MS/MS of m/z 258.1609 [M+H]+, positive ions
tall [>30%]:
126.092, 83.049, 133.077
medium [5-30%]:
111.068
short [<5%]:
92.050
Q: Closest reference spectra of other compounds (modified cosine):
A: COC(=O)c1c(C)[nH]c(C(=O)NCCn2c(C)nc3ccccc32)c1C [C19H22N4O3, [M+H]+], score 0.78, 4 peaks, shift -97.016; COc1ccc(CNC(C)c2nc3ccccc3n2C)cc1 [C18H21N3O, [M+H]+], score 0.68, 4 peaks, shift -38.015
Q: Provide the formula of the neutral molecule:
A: C15H19N3O
Q: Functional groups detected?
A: amide; benzene ring; imidazole
Q: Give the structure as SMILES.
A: Cc1nc2ccccc2n1CCNC(=O)C1CC1C
Q: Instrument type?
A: Bruker timsTOF Pro 2
Q: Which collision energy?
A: 40 eV
Q: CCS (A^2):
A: 156.5
